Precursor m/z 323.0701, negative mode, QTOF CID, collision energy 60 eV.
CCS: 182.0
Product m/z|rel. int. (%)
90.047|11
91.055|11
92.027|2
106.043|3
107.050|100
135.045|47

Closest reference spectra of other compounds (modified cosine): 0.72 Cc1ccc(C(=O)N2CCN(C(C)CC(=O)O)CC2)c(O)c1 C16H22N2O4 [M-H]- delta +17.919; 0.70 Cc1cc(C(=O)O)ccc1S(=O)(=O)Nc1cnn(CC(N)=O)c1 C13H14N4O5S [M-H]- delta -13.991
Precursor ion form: [M-H]-
Monoisotopic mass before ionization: 324.0780
Suggest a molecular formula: C14H16N2O5S
Annotate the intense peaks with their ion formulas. 135.045 C8H7O2-; 107.050 C7H7O-; 91.055 C7H7-; 90.047 C7H6-
What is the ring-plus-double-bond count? 8
Elucidated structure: CCc1noc(C)c1NS(=O)(=O)c1ccc(C(=O)O)c(C)c1
